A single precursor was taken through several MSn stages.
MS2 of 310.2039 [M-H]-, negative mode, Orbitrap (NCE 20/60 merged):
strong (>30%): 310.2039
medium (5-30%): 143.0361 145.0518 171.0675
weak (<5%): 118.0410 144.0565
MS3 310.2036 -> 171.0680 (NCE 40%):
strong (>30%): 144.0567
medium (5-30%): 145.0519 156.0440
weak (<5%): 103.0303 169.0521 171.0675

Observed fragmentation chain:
C18H24N5- -(C9H17N)-> C9H7N4-
1. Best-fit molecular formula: C18H25N5
2. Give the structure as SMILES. C1CCC(CN2CCC(Nc3ncnc4cnccc34)CC2)C1
